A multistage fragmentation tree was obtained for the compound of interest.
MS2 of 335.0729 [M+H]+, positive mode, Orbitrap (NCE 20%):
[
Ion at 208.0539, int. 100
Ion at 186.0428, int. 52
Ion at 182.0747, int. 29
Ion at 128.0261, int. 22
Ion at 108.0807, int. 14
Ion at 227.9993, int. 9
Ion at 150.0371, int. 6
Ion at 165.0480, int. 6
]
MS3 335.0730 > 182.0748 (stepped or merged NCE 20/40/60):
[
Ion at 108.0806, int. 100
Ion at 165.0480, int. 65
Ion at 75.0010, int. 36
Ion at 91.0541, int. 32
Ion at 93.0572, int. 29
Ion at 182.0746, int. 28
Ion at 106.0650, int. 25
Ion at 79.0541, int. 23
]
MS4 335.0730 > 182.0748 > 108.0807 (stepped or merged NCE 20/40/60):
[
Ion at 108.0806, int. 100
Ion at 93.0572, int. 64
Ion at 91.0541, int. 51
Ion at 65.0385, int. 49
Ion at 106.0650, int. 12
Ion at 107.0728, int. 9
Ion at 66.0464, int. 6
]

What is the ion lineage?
C15H16ClN4OS+ -(C7H4ClNO)-> C8H12N3S+ -(CH2N2S)-> C7H10N+
From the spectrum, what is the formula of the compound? C15H15ClN4OS. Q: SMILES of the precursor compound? C(=O)(NNC(=S)Nc1ccc(C)cc1)Nc1ccc(Cl)cc1. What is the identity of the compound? N-(4-chlorophenyl)-2-(4-toluidinocarbothioyl)hydrazinecarboxamide.
